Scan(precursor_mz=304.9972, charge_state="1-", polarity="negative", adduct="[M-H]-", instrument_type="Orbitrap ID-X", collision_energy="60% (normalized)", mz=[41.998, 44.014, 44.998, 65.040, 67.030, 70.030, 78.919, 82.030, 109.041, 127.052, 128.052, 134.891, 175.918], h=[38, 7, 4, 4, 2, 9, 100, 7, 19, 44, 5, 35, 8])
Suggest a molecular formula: C10H15BrN2O2S
What's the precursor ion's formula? C10H14BrN2O2S-
What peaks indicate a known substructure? 78.919 = bromide, 41.998 = cyanate
Any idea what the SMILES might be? Cc1nsc(Br)c1C(=O)NC(C)CC(C)O
